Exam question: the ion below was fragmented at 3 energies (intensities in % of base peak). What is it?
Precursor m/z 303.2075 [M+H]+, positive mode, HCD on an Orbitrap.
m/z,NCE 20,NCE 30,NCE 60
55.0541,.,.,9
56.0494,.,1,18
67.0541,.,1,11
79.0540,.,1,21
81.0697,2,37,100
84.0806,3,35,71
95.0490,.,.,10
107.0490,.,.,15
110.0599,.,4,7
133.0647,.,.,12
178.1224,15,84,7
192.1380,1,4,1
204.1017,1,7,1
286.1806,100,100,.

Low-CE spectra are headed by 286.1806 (C18H24NO2+); high-CE spectra are headed by 81.0697 (C6H9+).
FRAGMENTS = 286.1806 C18H24NO2+, 178.1224 C11H16NO+, 133.0647 C9H9O+, 107.0490 C7H7O+, 95.0490 C6H7O+, 84.0806 C5H10N+, 81.0697 C6H9+, 79.0540 C6H7+
FORMULA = C18H26N2O2
SMILES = C1CC(Oc2ccccc2)CCN1C(=O)C1CCC(N)CC1
